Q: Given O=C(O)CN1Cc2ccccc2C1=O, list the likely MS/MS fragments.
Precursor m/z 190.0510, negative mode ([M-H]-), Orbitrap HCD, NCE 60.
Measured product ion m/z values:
41.9981 999
144.0447 340
91.0547 74
